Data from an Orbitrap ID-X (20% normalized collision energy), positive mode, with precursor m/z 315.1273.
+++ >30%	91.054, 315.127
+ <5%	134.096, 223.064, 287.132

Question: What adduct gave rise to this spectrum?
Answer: [M+H]+
Question: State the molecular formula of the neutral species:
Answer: C16H18N4OS
Question: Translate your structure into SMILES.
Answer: O=C1CN(c2nnc(C3CC3)s2)CCN1Cc1ccccc1
